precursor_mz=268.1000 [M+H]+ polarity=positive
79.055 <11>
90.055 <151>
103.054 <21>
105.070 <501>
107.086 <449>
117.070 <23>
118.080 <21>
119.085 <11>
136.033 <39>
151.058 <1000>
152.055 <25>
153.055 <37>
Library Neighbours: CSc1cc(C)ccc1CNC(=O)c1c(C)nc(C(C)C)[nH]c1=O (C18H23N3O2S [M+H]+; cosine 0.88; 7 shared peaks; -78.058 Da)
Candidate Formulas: C13H17NO3S (-0.7 ppm), C11H11F2N5O (-1.7 ppm), C8H18ClN5OS (+2.5 ppm); 17 CHNOPSFCl formulas within 10 ppm
Formula: C13H17NO3S
Precursor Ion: C13H18NO3S+
Smiles: CC(NC(=O)CSc1ccc(C)cc1C)C(=O)O
Instrument: Bruker timsTOF Pro 2
Collision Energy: 40 eV
Ccs: 161.5
